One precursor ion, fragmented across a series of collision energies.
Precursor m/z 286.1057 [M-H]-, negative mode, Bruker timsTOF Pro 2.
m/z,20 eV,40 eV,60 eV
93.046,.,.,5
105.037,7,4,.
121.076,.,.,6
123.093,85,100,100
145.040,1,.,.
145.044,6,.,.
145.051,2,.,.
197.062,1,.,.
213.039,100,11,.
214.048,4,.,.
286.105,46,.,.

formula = C12H21N3OS2
smiles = CC(C)(O)CSc1nnc(NC2CCCCC2)s1
